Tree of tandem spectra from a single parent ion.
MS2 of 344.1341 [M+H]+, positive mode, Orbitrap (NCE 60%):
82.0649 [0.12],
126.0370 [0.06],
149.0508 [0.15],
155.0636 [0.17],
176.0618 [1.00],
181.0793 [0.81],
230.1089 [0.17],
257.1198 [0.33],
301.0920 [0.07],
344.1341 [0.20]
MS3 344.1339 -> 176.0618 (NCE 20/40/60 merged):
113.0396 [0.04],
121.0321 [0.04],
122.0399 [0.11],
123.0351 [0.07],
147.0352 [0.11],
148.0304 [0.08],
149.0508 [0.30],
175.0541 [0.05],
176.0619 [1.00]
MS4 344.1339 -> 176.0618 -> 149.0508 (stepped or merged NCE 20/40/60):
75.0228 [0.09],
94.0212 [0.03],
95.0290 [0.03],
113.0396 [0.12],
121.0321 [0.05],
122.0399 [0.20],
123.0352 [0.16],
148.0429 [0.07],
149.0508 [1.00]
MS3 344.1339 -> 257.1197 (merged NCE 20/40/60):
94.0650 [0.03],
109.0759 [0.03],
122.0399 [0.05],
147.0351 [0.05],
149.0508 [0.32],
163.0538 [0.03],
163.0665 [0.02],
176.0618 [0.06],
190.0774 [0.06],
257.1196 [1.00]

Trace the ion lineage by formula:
C17H19FN5S+ -(C8H12N2S)-> C9H7FN3+ -(CHN)-> C8H6FN2+
What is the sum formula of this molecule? C17H18FN5S. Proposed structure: CCc1nnc(C2CCN(c3ncnc4ccc(F)cc34)CC2)s1. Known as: 4-[4-(5-ethyl-1,3,4-thiadiazol-2-yl)piperidin-1-yl]-6-fluoroquinazoline.
